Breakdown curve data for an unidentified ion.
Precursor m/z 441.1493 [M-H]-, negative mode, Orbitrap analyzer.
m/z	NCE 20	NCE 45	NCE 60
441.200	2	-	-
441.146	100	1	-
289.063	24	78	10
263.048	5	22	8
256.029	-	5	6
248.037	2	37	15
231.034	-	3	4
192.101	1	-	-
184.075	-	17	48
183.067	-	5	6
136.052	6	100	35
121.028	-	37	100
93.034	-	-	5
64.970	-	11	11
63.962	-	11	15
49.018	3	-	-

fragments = 136.052 C8H8O2-; 64.970 HO2S-
formula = C23H26N2O5S
smiles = COc1ccc(CC(C)NS(=O)(=O)c2cc3c4c(c2)c(C)cc(=O)n4CC3)cc1OC
